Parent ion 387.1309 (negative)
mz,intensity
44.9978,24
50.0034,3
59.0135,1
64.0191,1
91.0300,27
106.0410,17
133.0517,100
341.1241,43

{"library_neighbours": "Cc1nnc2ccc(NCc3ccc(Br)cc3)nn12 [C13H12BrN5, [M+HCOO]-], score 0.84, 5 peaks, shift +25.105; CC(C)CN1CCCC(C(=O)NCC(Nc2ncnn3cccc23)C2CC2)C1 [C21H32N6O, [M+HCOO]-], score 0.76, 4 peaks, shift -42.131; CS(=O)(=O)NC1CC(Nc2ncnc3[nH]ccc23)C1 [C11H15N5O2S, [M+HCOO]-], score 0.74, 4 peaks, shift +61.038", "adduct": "[M+HCOO]-", "candidate_formulas": "C13H23FO9 (+0.3 ppm), C17H18N4O4 (-0.3 ppm), C13H22F3N2O3P (+2.0 ppm), C18H14N8 (-4.2 ppm), C8H17F3N10S (+4.8 ppm); 34 CHNOPSFCl formulas within 5 ppm", "formula": "C17H18N4O4", "neutral_losses": "CH2O2 (formic acid from the adduct) to 341.1241", "groups": "alcohol, benzene ring, pyrimidine", "smiles": "Nc1ncnc2c1ccn2C1OC(C(O)c2ccccc2)C(O)C1O", "instrument": "Orbitrap ID-X, MSn scans merged into one pseudo-MS2", "collision_energy": "merged NCE 15/20/40/60"}
